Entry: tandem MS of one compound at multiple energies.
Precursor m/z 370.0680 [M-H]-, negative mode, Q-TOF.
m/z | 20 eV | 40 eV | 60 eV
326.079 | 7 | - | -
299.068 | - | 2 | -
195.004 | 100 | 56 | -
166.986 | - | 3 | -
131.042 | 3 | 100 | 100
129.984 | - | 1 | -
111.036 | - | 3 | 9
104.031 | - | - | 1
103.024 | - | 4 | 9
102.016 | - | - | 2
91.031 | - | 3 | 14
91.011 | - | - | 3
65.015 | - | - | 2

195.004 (C5H5F2N2O2S-) dominates at low energy and 131.042 (C5H5F2N2-) at high energy.
Formula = C15H15F2N3O4S
Smiles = O=C(O)C1CCN(S(=O)(=O)c2cnn(CC(F)F)c2)c2ccccc21
